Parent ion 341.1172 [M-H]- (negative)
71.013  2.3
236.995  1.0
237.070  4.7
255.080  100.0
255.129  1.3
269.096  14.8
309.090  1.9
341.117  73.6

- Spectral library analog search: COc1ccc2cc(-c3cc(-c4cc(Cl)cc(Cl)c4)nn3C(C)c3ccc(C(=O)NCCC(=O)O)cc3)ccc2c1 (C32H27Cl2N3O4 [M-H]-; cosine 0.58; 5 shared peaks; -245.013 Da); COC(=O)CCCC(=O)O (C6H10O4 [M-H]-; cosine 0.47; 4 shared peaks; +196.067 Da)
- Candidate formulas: C18H18F4O2 (+0.5 ppm), C10H23ClN6O3S (+1.1 ppm), C15H22N2O5S (-1.4 ppm), C15H19F5O3 (-2.8 ppm), C14H20FN4O3P (-3.6 ppm); 36 CHNOPSFCl formulas within 5 ppm
- Suggest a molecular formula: C15H22N2O5S
- Ion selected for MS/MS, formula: C15H21N2O5S-
- Annotate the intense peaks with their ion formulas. 269.096 C12H17N2O3S-; 255.080 C11H15N2O3S-; 237.070 C11H13N2O2S-
- Best-matching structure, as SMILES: COc1ccc(C)cc1S(=O)(=O)N1CCN(CCC(=O)O)CC1
- Instrument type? Orbitrap ID-X
- CE: NCE 20
